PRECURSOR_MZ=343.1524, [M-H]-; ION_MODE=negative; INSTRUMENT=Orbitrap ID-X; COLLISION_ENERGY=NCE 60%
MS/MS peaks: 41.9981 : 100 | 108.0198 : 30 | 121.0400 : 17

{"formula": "C16H20N6O3", "precursor_ion": "C16H19N6O3-", "fragments": "108.0198 C4H2N3O-; 41.9981 CNO-", "smiles": "C1COCCN1CCn1cc(NC(=O)c2ccc(C(N)=O)cn2)cn1"}
